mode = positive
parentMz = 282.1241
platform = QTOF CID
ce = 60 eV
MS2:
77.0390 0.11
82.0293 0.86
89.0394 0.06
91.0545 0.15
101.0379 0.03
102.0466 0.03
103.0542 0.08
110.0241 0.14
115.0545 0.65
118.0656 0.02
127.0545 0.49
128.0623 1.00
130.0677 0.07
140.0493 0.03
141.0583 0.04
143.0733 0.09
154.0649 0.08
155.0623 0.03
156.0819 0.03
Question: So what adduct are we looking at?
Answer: [M+H]+
Question: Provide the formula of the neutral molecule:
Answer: C16H15N3O2
Question: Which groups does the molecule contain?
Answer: amide, nitrile, benzene ring, pyrrolidine
Question: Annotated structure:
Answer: Cc1cc(C(=O)N2CC(C#N)C(c3ccccc3)C2)on1
